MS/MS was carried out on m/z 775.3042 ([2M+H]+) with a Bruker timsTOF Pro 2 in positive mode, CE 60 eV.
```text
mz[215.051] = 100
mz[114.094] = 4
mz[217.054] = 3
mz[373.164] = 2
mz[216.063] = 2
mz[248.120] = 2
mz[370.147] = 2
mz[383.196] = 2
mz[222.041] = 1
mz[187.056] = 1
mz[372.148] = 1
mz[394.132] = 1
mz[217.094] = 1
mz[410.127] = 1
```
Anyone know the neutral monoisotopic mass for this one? 387.1482. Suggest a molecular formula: C21H22FNO5. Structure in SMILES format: O=C(O)CCN(C(=O)c1ccc(Oc2cccc(F)c2)cc1)C1CCOCC1.
